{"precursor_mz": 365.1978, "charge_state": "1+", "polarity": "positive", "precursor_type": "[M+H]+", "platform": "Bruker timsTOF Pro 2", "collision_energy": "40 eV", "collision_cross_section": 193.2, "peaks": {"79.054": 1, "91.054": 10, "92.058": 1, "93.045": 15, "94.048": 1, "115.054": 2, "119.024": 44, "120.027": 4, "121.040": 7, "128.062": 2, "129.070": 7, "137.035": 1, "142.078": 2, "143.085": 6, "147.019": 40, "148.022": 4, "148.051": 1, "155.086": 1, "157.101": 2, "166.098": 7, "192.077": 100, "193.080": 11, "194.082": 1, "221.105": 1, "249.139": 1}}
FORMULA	C21H24N4O2
SMILES	CN(C)C(=O)c1cc(NC(=O)N2CC3(CCC3)C2c2ccccc2)ccn1
